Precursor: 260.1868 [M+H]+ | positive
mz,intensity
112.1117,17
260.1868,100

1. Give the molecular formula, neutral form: C14H21N5
2. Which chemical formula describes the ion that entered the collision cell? C14H22N5+
3. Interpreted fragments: 112.1117 C7H14N+
4. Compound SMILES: CC1CCN(C)CC1N(C)c1ncnc2[nH]ccc12
5. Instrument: Orbitrap ID-X
6. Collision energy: 20% (normalized)
